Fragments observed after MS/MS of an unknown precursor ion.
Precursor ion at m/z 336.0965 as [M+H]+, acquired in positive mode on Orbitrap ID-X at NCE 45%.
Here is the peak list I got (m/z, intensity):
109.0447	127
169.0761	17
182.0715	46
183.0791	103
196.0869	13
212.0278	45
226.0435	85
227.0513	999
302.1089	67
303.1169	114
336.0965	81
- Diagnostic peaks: 109.0447 = fluorobenzyl
- What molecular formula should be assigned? C19H14FN3S
- Annotated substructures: nitrile; thioether; benzene ring; pyridine; aryl fluoride
- Structure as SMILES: Cc1cc(-c2cccnc2)c(C#N)c(SCc2cccc(F)c2)n1
